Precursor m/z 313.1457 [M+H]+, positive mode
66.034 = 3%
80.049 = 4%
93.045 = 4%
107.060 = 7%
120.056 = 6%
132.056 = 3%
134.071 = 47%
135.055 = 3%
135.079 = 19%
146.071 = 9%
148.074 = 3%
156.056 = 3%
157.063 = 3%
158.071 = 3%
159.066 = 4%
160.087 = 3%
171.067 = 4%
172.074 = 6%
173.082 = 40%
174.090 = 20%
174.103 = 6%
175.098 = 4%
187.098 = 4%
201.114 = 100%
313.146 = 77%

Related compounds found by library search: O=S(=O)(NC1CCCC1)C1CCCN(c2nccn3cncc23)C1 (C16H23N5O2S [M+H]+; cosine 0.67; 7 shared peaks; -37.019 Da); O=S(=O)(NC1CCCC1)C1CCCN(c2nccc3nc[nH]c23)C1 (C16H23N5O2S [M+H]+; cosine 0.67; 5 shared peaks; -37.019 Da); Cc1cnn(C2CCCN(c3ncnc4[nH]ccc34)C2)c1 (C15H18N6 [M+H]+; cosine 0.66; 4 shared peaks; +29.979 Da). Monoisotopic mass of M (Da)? 312.1386. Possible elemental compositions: C17H17FN4O (-0.7 ppm), C11H25ClN4O2S (-0.8 ppm), C9H19ClF2N8 (-1.6 ppm), C16H24O4S (-3.5 ppm); 19 CHNOPSFCl formulas within 5 ppm. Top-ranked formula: C17H17FN4O. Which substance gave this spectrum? 2-cyclopropyl-N-[2-(4-fluorophenoxy)ethyl]pyrazolo[1,5-a]pyrazin-4-amine. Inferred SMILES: Fc1ccc(OCCNc2nccn3nc(C4CC4)cc23)cc1. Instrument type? Orbitrap ID-X, MSn scans merged into one pseudo-MS2. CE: NCE 20/40/45/60 merged.
